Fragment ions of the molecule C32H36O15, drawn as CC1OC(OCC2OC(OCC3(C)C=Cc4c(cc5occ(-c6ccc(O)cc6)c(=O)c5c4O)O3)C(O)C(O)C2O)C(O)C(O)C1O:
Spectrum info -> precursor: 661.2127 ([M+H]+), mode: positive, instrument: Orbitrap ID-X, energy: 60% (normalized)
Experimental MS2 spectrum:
[57.0336,26] = C3H5O+; [69.0334,30] = C4H5O+; [71.0491,77] = C4H7O+; [85.0284,114] = C4H5O2+; [283.0603,1000] = C16H11O5+; [292.0732,22] = C18H12O4+; [307.0966,98] = C19H15O4+; [317.0808,45] = C20H13O4+; [320.0681,32] = C19H12O5+; [325.1073,22] = C19H17O5+; [335.0912,245] = C20H15O5+
